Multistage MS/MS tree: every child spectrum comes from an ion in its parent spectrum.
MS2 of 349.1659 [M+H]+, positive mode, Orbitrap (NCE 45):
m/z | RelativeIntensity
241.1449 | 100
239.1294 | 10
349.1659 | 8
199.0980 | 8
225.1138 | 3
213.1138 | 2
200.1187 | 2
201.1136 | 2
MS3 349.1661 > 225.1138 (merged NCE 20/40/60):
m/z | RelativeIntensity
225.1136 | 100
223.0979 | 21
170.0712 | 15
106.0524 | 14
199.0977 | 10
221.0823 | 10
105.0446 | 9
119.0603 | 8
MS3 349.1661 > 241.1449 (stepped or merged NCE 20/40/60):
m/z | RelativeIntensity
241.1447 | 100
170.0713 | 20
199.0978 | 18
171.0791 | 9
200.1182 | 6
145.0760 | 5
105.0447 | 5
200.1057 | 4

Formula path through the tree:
C20H21N4O2+ -(C7H8O2)-> C13H13N4+
C20H21N4O2+ -(C6H4O2)-> C14H17N4+
Q: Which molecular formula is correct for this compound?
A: C20H20N4O2
Q: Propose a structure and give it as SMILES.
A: Cc1cc(N(C)CC2COc3ccccc3O2)nc(-c2cccnc2)n1
